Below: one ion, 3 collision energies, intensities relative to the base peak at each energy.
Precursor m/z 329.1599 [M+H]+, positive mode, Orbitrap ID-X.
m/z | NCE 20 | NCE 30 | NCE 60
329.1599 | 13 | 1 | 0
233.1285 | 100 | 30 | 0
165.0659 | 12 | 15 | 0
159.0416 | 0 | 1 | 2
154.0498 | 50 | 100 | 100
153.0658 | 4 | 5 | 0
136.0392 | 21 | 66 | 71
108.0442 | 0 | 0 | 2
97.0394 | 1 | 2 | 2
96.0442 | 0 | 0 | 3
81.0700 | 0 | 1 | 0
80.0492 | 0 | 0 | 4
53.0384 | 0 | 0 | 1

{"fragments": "233.1285 C13H17N2O2+; 165.0659 C8H9N2O2+; 136.0392 C7H6NO2+", "formula": "C17H20N4O3", "smiles": "c1ccnc(OCC2CCN(C(=O)c3cccn(C)c3=O)CC2)n1"}
